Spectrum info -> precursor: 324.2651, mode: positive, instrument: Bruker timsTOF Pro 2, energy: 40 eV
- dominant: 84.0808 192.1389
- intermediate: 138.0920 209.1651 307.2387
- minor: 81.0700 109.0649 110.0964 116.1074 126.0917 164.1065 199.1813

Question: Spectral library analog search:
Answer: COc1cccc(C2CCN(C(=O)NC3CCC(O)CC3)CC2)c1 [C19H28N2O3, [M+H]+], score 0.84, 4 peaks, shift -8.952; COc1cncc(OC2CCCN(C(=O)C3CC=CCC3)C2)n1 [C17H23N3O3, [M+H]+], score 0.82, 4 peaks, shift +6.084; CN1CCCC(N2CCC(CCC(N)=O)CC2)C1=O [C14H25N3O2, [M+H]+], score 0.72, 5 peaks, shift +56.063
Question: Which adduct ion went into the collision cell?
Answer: [M+H]+
Question: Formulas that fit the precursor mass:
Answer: C18H33N3O2 (+1.7 ppm), C11H30FN9O (+6.5 ppm), C16H32F3N3 (+9.3 ppm), C13H31F2N7 (-9.5 ppm); 8 CHNOPSFCl formulas within 10 ppm
Question: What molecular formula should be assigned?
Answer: C18H33N3O2
Question: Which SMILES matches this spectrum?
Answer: CC1CN(CC2CCCN2C(=O)C2CCCC(N)C2)CC(C)O1
Question: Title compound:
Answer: 3-{2-[(2,6-dimethylmorpholin-4-yl)methyl]pyrrolidine-1-carbonyl}cyclohexan-1-amine
